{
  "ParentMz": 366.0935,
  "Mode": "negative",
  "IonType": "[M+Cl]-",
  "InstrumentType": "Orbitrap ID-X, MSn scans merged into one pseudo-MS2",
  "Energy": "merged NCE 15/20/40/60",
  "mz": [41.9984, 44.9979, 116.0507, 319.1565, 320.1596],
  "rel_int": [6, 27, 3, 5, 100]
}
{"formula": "C18H21NO3S", "precursor_ion": "C18H21ClNO3S-", "fragments": "116.0507 C8H6N-; 41.9984 CNO-", "diagnostic_ions": "41.9984 = cyanate", "groups": "amide, alcohol, thioether, benzene ring, furan", "name": "2-(ethylsulfanyl)-N-[(4-hydroxy-4,5,6,7-tetrahydro-1-benzofuran-4-yl)methyl]benzamide", "smiles": "CCSc1ccccc1C(=O)NCC1(O)CCCc2occc21"}
